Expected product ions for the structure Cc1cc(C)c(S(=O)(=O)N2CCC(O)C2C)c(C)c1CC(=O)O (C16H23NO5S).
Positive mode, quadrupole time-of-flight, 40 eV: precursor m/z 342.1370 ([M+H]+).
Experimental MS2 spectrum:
strong (>30%): 91.055 105.071 107.086 121.102 131.086 135.081 149.097 159.081 177.091
medium (5-30%): 82.067 84.081 93.071 100.077 119.085 133.102 162.069
Ion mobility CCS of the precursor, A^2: 171.5
